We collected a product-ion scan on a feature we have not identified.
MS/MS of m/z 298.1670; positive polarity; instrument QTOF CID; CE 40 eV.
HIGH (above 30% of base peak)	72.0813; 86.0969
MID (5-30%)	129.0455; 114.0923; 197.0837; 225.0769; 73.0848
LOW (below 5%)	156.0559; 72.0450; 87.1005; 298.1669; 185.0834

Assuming [M+H]+, subtracting the adduct gives 298.1670 - 1.0073 = 297.1597 Da for the neutral.
Within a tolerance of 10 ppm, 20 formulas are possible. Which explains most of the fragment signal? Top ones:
C16H19N5O +2.6 ppm, 96%
C14H24N3O2P -3.0 ppm, 88%
C12H24FNO6 +3.2 ppm, 88%
C8H23N7O3S +4.8 ppm, 91%
With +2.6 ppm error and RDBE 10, C16H19N5O fits the fragments better than the alternatives.
Fragment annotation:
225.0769 C12H9N4O+, loss of diethylamine (C4H11N)
197.0837 C11H9N4+, loss of C5H11NO
156.0559 C9H6N3+, loss of C7H14N2O
114.0923 C6H12NO+, loss of C10H8N4
86.0969 C5H12N+, loss of C11H8N4O
72.0813 C4H10N+, loss of C12H10N4O
72.0450 C3H6NO+, loss of C13H14N4
Fragment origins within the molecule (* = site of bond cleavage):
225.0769 *C(=O)Cn1c(C)nnc1-c1cccc(C#N)c1
197.0837 *Cn1c(C)nnc1-c1cccc(C#N)c1
156.0559 *c1cccc(-c2nnc(C)n2*)c1
114.0923 *CC(=O)N(CC)CC
ID: CCN(CC)C(=O)Cn1c(C)nnc1-c1cccc(C#N)c1  FORMULA: C16H19N5O
